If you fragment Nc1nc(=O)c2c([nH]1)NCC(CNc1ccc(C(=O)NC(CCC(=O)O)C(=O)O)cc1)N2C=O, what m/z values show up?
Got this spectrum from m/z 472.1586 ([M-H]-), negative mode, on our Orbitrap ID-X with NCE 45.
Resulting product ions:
strong (>30%): 128.0346 [C5H6NO3-] 186.0275 228.1244 272.1139 315.1199 357.1669 [C17H21N6O3-]
medium (5-30%): 138.0413 146.0451 [C5H8NO4-] 164.0569 221.0923 [C11H13N2O3-] 271.1302 313.1769 314.1365 [C14H16N7O2-] 339.1576 [C17H19N6O2-] 382.1623 [C18H20N7O3-] 400.1723 [C18H22N7O4-]
